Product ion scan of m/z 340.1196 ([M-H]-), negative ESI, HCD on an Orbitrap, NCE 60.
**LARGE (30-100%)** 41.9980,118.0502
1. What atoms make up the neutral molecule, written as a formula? C19H19NO5
2. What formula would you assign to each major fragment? 41.9980 CNO-
3. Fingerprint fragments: 41.9980 = cyanate
4. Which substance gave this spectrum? Fmoc-O-methyl-D-Ser
5. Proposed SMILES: c1cccc2c1-c1ccccc1C2COC(=O)NC(COC)C(=O)O
